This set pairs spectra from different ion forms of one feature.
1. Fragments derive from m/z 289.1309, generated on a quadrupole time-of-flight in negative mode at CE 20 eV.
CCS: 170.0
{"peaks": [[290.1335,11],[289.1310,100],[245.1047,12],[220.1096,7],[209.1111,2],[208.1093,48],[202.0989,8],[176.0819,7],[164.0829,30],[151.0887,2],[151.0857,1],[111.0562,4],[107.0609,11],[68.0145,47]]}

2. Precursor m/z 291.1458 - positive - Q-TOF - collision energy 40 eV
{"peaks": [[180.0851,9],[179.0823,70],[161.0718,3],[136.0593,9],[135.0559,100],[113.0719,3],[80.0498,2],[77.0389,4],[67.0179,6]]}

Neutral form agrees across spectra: 290.1382 from 289.1309 as [M-H]-, 290.1385 from 291.1458 as [M+H]+.
Empirical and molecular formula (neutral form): C14H18N4O3. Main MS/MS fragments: from the [M+H]+ precursor, 179.0823 C9H11N2O2+, 135.0559 C7H7N2O+, 113.0719 C5H9N2O+, 67.0179 C4H3O+. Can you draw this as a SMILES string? CC1Cc2c(C(=O)N(C)Cc3ccon3)n[nH]c2C(C)O1.
